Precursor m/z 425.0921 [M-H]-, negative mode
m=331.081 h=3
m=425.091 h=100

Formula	C20H18N4O5S
Smiles	COc1cccc(-c2nc3c(c(S(C)(=O)=O)nn3-c3ccccc3)c(=O)[nH]2)c1OC
Instrument	Orbitrap ID-X
Collision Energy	NCE 20
